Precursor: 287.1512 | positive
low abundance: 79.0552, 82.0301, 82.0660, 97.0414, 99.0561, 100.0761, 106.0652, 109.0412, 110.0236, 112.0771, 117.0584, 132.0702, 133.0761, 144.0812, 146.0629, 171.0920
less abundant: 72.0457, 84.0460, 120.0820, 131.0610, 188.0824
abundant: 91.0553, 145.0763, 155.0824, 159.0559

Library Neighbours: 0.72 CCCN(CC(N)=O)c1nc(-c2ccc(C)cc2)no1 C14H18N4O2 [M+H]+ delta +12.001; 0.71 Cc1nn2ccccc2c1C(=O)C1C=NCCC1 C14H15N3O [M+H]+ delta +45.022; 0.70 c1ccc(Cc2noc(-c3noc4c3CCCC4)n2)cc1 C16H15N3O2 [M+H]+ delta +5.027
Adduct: [M+H]+
Formula: C15H18N4O2
Precursor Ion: C15H19N4O2+
Groups: amide, benzene ring
Smiles: CCNC(=O)C1CN(c2nc(-c3ccc(C)cc3)no2)C1
Name: N-ethyl-1-[3-(4-methylphenyl)-1,2,4-oxadiazol-5-yl]azetidine-3-carboxamide
Instrument: Bruker timsTOF Pro 2
Collision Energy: 40 eV
Ccs: 174.3
